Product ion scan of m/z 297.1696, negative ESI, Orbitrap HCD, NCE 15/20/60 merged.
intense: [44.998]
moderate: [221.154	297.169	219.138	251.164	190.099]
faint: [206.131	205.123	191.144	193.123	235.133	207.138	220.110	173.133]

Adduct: [M+HCOO]-
What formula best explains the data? C15H24O3
Inferred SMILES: CC1=CC(=O)C2C(C)(C)CCCC2(C)C1(O)CO
Compound: 9alpha,11-Dihydroxydrim-7-en-6-one
